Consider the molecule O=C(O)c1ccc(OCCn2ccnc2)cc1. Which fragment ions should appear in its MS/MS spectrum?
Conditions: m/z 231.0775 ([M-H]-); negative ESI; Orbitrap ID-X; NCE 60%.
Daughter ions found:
(67.030,733) (C3H3N2-)
(82.006,68)
(92.026,999) (C6H4O-)
(93.034,254) (C6H5O-)
(95.013,179)
(108.021,214) (C6H4O2-)
